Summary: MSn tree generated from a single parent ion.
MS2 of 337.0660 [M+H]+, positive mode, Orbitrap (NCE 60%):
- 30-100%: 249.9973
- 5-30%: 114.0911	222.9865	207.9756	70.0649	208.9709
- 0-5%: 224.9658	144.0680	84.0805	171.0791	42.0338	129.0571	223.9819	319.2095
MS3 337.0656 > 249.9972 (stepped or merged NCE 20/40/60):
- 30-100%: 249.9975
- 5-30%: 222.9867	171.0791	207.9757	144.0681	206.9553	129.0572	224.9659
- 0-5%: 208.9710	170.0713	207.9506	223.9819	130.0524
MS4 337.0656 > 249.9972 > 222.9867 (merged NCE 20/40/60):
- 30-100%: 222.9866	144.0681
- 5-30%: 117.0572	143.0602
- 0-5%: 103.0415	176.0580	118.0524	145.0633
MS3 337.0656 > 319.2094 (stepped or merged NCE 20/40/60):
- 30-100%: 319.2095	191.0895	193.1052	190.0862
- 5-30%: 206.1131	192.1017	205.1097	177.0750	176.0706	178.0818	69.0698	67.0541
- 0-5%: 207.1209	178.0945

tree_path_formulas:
C14H18BrN4O+ -(C4H9NO)-> C10H9BrN3+ -(CHN)-> C9H8BrN2+
Deduce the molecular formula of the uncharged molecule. C14H17BrN4O. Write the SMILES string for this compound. Brc1ccc2nc(NCCN3CCOCC3)ncc2c1.
